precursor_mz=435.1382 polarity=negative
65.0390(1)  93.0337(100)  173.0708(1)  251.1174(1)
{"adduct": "[M-H]-", "candidate_formulas": "C24H24N2O4S (-0.5 ppm), C18H29ClF4O3S (-1.7 ppm), C17H27ClFN4O4P (+2.8 ppm), C17H26F5O5P (+3.8 ppm), C27H23F3S (-4.1 ppm); 124 CHNOPSFCl formulas within 5 ppm", "formula": "C24H24N2O4S", "groups": "amide, aniline nitrogen, sulfonamide, benzene ring", "smiles": "O=C(c1ccccc1)N1CCCc2cc(NS(=O)(=O)CCOc3ccccc3)ccc21", "instrument": "Orbitrap ID-X", "collision_energy": "60% (normalized)"}
